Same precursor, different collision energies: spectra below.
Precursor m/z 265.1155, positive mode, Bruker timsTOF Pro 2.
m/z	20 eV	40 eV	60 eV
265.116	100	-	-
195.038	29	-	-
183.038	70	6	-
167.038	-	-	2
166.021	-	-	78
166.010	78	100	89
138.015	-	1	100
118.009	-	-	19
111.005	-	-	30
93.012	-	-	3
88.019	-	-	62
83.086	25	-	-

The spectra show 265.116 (C14H15F2N2O+) as the strongest signal at low energy, with 138.015 (C7H2F2N+) taking its place at high energy.
- Adduct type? [M+H]+
- Assign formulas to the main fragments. 195.038 C9H5F2N2O+, 183.038 C8H5F2N2O+, 166.010 C8H2F2NO+, 138.015 C7H2F2N+, 118.009 C7HFN+, 111.005 C6HF2+, 83.086 C6H11+
- Which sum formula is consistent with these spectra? C14H14F2N2O
- Structure, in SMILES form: CC1(C)CCCN1C(=O)c1c(F)cc(C#N)cc1F
- Proposed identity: 4-(2,2-dimethylpyrrolidine-1-carbonyl)-3,5-difluorobenzonitrile
